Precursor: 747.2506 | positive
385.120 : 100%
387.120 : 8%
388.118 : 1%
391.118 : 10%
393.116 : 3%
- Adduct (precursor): [2M+Na]+
- Provide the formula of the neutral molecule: C18H22N2O4S
- What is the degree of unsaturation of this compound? 9
- Instrument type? Bruker timsTOF Pro 2
- Which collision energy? 20 eV
- Collision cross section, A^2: 275.3
